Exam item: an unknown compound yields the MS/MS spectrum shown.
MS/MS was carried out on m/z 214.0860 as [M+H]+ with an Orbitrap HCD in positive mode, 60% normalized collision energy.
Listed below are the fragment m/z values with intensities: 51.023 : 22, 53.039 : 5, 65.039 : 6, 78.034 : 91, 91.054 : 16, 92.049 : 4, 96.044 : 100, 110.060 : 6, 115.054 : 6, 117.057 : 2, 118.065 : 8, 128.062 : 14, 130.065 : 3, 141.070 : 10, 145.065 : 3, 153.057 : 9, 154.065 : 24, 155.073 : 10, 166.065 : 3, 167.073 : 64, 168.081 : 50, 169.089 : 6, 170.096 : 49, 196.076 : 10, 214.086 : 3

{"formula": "C13H11NO2", "smiles": "Cc1c(C(=O)O)cccc1-c1ccccn1", "name": "2-methyl-3-(pyridin-2-yl)benzoic acid"}
